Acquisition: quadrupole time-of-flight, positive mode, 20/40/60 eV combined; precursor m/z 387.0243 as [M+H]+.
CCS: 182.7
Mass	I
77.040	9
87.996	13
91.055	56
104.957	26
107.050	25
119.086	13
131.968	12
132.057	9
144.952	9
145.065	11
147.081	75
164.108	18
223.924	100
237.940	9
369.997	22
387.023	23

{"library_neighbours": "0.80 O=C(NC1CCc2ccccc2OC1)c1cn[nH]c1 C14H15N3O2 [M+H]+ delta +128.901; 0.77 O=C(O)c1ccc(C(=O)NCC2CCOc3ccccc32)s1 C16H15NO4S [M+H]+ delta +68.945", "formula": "C15H15ClN2O4S2", "neutral_losses": "H3N (ammonia) to 369.997", "rdbe": "9", "smiles": "NS(=O)(=O)c1sc(Cl)cc1C(=O)N1CC(COc2ccccc2)C1"}
